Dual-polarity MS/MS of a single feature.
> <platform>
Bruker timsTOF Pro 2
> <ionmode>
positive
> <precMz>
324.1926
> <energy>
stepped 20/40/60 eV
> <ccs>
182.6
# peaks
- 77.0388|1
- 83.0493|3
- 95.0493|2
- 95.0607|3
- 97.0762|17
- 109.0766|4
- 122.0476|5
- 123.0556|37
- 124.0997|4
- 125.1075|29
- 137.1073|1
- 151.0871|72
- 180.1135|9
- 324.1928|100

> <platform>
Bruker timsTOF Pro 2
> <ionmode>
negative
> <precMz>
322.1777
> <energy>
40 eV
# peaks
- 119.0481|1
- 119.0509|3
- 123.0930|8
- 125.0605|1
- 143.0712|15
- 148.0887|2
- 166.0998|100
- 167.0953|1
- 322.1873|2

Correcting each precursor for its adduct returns 323.1853 from 324.1926 as [M+H]+; 323.1850 from 322.1777 as [M-H]-.
1. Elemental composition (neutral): C16H25N3O4
2. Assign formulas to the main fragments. from the [M+H]+ precursor, 180.1135 C9H14N3O+; 151.0871 C8H11N2O+; 125.1075 C7H13N2+; 123.0556 C6H7N2O+; 97.0762 C5H9N2+
3. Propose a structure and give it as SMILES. CCn1nc(C)c(C(=O)NCC(C(=O)O)C2CCOCC2)c1C
